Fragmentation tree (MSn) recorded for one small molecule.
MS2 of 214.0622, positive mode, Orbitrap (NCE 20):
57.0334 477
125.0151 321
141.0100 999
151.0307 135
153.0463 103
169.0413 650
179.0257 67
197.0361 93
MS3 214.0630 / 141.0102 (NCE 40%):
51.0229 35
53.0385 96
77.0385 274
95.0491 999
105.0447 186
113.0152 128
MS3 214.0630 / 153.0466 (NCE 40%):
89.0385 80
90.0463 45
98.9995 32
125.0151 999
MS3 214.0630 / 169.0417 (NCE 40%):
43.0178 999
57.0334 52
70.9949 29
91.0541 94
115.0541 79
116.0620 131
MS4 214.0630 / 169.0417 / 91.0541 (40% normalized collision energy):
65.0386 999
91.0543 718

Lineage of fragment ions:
C10H13ClNO2+, minus C3H7NO gives C7H6ClO+
C10H13ClNO2+, minus CH3NO2 gives C9H10Cl+
C10H13ClNO2+, minus CH3NO gives C9H10ClO+
Adduct: [M+H]+
Formula: C10H12ClNO2
Smiles: CCC(N)(C(=O)O)c1cccc(Cl)c1
Name: 2-amino-2-(3-chlorophenyl)butanoic acid
